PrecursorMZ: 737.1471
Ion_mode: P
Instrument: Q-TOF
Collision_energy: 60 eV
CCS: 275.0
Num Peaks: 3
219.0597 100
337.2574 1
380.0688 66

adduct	[2M+Na]+
neutral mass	357.0783
formula	C17H15N3O4S
